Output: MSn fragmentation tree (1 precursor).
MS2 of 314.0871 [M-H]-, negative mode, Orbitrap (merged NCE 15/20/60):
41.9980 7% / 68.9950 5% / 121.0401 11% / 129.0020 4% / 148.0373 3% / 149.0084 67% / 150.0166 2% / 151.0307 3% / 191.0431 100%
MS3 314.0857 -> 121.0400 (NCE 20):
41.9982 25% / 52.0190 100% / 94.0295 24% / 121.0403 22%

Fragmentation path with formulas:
C12H11F3N5O2- -(C6H6F3N3O)-> C6H5N2O-
From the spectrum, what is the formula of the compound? C12H12F3N5O2
Best-matching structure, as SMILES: CC(C(=O)Nc1cnn(C)c1)n1nc(C(F)(F)F)ccc1=O
